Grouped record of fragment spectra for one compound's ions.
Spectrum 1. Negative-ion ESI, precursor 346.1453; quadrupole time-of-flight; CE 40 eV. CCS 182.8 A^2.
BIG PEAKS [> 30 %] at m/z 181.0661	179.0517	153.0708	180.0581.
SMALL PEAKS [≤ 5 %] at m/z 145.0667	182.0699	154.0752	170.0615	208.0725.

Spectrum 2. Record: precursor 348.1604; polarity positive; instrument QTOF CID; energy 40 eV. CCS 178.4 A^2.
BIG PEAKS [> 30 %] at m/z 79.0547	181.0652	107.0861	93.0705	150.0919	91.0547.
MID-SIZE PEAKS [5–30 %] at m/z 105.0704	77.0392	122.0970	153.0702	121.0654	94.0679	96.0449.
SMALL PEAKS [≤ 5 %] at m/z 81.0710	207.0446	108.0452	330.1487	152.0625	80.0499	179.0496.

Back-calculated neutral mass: 347.1526 from 346.1453 as [M-H]-; 347.1531 from 348.1604 as [M+H]+.
So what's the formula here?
C22H21NO3
For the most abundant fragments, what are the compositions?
from the [M-H]- precursor, 181.0661 C13H9O-; 180.0581 C13H8O-; 179.0517 C13H7O-; 153.0708 C12H9-
Give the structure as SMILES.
O=C(O)c1ccccc1-c1ccccc1C(=O)N1CC2CC=CCC2C1
